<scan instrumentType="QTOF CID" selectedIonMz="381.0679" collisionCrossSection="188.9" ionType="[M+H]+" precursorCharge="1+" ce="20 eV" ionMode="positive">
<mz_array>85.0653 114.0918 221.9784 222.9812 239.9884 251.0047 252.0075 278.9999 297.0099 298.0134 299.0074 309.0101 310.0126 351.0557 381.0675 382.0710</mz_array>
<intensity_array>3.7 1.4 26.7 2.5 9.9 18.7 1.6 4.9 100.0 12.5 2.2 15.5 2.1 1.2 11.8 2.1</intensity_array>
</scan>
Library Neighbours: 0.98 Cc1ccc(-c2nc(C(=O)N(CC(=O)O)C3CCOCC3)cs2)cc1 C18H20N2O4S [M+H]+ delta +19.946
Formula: C17H17ClN2O4S
Fragments: 309.0101 C13H10ClN2O3S+, 297.0099 C12H10ClN2O3S+, 278.9999 C12H8ClN2O2S+, 251.0047 C11H8ClN2OS+, 221.9784 C10H5ClNOS+
Groups: carboxylic acid, amide, benzene ring, thiazole, aryl chloride
Name: 2-{1-[2-(4-chlorophenyl)-1,3-thiazol-4-yl]-N-(oxan-4-yl)formamido}acetic acid
Smiles: O=C(O)CN(C(=O)c1csc(-c2ccc(Cl)cc2)n1)C1CCOCC1
